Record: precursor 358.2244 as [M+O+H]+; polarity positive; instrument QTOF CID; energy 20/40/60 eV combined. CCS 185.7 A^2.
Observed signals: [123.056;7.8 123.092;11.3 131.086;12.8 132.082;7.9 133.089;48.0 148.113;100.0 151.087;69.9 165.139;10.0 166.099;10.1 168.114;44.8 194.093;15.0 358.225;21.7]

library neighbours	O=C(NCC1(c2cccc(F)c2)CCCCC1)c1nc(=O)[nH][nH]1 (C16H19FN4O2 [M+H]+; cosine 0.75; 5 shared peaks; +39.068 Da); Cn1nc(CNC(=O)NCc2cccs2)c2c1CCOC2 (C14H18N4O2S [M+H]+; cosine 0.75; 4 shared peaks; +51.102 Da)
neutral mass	341.2216
formula	C19H27N5O
fragments	151.087 C8H11N2O+, 148.113 C10H14N+, 133.089 C9H11N+
smiles	CC(C)Nc1cccc(CNC(=O)N2CCCc3c(cnn3C)C2)c1
